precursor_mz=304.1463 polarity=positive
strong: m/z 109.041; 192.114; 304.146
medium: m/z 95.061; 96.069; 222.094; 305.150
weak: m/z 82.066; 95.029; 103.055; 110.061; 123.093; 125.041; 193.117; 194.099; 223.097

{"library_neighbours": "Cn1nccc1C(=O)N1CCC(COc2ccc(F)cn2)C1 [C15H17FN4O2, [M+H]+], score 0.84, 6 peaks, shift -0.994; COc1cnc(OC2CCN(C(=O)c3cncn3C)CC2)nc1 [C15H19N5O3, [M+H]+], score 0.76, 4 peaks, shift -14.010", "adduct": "[M+H]+", "candidate_formulas": "C18H22ClNO (+0.1 ppm), C16H18FN3O2 (+2.4 ppm), C13H22ClF4N (+4.4 ppm), C10H23ClFN3O4 (+9.6 ppm); 27 CHNOPSFCl formulas within 10 ppm", "formula": "C16H18FN3O2", "fragments": "222.094 C12H13FNO2+; 95.029 C6H4F+; 82.066 C5H8N+", "groups": "amide; benzene ring; pyrrolidine; pyrazole; aryl fluoride", "smiles": "Cn1nccc1C(=O)N1CCCC1COc1ccc(F)cc1", "name": "5-{2-[(4-fluorophenoxy)methyl]pyrrolidine-1-carbonyl}-1-methyl-1H-pyrazole", "instrument": "Bruker timsTOF Pro 2", "collision_energy": "stepped 20/40/60 eV", "ccs": "169.0"}
